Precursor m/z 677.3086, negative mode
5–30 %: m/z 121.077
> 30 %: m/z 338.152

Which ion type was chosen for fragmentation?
[2M-H]-
Predicted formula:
C19H21N3O3
Peak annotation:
338.152 C19H20N3O3-; 121.077 C7H9N2-
What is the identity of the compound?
2-(1-methyl-1H-imidazol-2-yl)-5-oxo-1-[(1-phenylcyclopropyl)methyl]pyrrolidine-3-carboxylic acid
Assigned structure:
OC(=O)C1CC(=O)N(CC2(c3ccccc3)CC2)C1c1nccn1C
MS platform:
Bruker timsTOF Pro 2
Collision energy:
stepped 20/40/60 eV
CCS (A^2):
254.4
